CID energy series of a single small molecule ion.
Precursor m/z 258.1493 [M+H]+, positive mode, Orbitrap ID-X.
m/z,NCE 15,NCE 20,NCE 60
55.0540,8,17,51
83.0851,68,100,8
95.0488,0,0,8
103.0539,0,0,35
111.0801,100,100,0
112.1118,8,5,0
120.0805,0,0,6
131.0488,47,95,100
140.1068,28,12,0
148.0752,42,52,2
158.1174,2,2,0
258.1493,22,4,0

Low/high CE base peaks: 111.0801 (C7H11O+) / 131.0488 (C9H7O+).
Formula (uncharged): C16H19NO2
Connectivity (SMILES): CC1(C)CC(C(=O)NCc2coc3ccccc23)C1
